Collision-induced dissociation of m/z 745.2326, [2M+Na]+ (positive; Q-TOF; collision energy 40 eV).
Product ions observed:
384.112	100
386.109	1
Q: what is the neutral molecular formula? C16H19N5O3S
